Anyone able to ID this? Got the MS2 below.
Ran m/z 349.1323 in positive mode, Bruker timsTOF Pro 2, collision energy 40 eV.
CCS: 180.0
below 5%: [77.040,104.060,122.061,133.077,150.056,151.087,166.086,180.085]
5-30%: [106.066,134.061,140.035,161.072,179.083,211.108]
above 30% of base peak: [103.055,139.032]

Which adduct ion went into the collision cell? [M+H]+
What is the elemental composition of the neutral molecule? C18H21ClN2O3
Putative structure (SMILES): COC(=O)c1ncoc1C1CCN(C(C)c2ccc(Cl)cc2)CC1
